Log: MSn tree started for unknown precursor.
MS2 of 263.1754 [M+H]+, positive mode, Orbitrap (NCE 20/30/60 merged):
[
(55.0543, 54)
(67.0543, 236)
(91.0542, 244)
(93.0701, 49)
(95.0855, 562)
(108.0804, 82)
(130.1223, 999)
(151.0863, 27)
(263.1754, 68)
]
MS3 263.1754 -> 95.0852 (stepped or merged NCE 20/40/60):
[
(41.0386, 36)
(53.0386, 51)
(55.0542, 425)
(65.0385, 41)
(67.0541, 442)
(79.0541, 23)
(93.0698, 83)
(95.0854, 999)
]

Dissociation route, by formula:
C15H23N2O2+ -(C8H12N2O2)-> C7H11+
Q: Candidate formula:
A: C15H22N2O2
Q: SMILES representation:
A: O=C(NCc1ccccc1)NC1CCCCC1CO
